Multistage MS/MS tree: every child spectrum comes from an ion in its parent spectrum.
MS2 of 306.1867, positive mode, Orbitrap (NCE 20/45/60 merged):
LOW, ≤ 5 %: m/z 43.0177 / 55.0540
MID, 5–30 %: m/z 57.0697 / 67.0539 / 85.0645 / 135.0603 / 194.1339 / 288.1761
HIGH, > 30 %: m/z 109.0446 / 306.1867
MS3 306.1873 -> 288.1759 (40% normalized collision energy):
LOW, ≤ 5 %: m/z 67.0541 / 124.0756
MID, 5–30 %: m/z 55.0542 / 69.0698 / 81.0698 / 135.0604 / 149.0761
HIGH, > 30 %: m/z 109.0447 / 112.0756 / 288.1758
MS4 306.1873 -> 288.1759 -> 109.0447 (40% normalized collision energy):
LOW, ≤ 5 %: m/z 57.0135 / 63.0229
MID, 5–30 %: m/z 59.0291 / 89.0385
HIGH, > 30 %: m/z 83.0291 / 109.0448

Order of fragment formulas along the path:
C18H25FNO2+ -(H2O)-> C18H23FNO+ -(C11H17NO)-> C7H6F+
{"adduct": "[M+H]+", "formula": "C18H24FNO2", "smiles": "C1(c2ccc(F)cc2)CCCCN(C(=O)C2CCOCC2)C1"}
